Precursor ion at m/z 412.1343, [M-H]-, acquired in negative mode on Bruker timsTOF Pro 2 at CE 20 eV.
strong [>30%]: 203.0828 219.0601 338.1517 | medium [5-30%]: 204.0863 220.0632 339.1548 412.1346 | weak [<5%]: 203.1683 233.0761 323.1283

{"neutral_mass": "413.1409", "formula": "C21H23N3O4S", "precursor_ion": "C21H22N3O4S-", "fragments": "233.0761 C12H13N2OS-; 219.0601 C11H11N2OS-", "rdbe": "12", "smiles": "CCCn1c(SCC(=O)Nc2ccc(OC)c(OC)c2)nc2ccccc2c1=O"}
